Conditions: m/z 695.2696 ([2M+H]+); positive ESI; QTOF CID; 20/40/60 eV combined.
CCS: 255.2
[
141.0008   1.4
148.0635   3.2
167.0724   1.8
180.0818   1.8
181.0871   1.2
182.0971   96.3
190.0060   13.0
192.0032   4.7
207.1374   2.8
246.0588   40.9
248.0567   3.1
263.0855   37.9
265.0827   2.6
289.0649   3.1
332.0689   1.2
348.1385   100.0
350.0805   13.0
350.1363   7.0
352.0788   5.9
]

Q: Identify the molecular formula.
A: C17H21N3O3S
Q: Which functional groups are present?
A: aniline nitrogen, sulfonamide, urea, benzene ring
Q: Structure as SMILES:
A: CCCNC(=O)NCc1ccccc1NS(=O)(=O)c1ccccc1
